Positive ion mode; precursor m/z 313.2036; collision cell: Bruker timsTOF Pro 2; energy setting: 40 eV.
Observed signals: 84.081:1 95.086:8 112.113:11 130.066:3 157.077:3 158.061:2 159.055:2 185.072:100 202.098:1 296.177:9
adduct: [M+H]+
formula: C18H24N4O
smiles: Cc1ccccc1-n1cc(C(=O)N2CCCCC2C(C)N)cn1
